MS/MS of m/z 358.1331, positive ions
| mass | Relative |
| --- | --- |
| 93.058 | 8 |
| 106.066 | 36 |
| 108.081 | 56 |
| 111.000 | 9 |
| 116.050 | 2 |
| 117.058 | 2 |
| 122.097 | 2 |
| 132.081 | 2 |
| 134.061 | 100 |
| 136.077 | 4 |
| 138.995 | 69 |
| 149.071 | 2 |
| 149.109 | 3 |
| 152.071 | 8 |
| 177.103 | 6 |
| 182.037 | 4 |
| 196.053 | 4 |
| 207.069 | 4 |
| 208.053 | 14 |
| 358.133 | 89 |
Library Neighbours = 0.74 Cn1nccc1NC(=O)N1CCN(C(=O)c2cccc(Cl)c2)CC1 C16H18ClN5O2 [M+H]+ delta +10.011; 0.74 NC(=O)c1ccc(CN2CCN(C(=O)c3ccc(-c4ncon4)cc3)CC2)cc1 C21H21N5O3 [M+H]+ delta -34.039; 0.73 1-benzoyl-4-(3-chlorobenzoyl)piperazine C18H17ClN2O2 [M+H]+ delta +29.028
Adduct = [M+H]+
Neutral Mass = 357.1244
Formula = C19H20ClN3O2
Smiles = c1cc(C(=O)N2CCN(C(=O)c3cccc(Cl)c3)CC2)c(CC)cn1
Instrument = Bruker timsTOF Pro 2
Collision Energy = 40 eV
